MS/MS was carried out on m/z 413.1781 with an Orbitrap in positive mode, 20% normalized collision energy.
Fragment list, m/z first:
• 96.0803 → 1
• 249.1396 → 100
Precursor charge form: [M+H]+. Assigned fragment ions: 249.1396 C14H18FN2O+. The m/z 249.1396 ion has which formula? C14H18FN2O+. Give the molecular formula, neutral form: C22H22F2N4O2. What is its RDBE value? 13. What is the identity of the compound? 2-{2-[3-(4-FLUOROPHENYL)-1,2,4-OXADIAZOL-5-YL]PIPERIDIN-1-YL}-N-[(4-FLUOROPHENYL)METHYL]ACETAMIDE. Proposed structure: O=C(CN1CCCCC1c1nc(-c2ccc(F)cc2)no1)NCc1ccc(F)cc1.
